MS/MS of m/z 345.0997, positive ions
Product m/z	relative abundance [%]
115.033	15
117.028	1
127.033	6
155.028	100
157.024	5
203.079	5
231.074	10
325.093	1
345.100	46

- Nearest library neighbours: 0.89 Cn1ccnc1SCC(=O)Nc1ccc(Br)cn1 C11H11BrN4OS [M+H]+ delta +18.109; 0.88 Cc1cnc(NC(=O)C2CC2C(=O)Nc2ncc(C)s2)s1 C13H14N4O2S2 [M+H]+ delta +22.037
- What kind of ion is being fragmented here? [M+H]+
- Formula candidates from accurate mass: C14H15F3N4OS (+1.6 ppm), C15H16F3N2O2P (+6.6 ppm), C18H17ClF4 (-8.9 ppm), C13H23ClFO5P (-9.1 ppm); 91 CHNOPSFCl formulas within 10 ppm
- What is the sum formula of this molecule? C14H15F3N4OS
- SMILES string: CN(C(=O)Cn1nc(C(F)(F)F)c2c1CCCC2)c1nccs1
- MS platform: Bruker timsTOF Pro 2
- Collision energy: 20 eV
- Collision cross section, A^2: 169.1
